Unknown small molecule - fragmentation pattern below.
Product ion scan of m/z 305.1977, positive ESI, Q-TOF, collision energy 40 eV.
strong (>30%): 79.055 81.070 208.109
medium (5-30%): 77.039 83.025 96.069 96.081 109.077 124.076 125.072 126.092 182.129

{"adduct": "[M+H]+", "fragments": "208.109 C10H14N3O2+; 182.129 C9H16N3O+; 126.092 C7H12NO+; 124.076 C7H10NO+; 83.025 C3H3N2O+; 81.070 C6H9+; 79.055 C6H7+; 77.039 C6H5+", "formula": "C16H24N4O2", "groups": "urea; piperidine", "smiles": "Cc1noc(CC2CCCN(C(=O)NCC=CC3CC3)C2)n1"}
